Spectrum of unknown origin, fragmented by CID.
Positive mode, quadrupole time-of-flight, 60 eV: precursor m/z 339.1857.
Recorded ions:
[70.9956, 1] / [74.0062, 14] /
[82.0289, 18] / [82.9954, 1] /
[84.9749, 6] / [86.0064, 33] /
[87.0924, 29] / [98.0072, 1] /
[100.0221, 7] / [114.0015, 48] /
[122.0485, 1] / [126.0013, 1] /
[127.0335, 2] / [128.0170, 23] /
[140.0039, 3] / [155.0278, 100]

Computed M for [M+H]+: 339.1857 - 1.0073 = 338.1784
Mass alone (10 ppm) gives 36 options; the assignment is C16H26N4O2S, error +2.3 ppm, RDBE 6.
Working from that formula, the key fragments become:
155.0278 C6H7N2OS+, loss of C10H20N2O
128.0170 C5H6NOS+, loss of C11H21N3O
100.0221 C4H6NS+, loss of C12H21N3O2
87.0924 C4H11N2+, loss of C12H16N2O2S
82.0289 C4H4NO+, loss of C12H23N3OS
Substructures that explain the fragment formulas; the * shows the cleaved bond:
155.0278 *C(=O)c1c(C)nsc1NC
128.0170 *C(=O)c1c(C)nsc1*
100.0221 *c1snc(C)c1*
87.0924 *N1CCN(*)CC1
Formula C16H26N4O2S - structure CNc1snc(C)c1C(=O)N1CCN(C(=O)CC(C)(C)C)CC1.
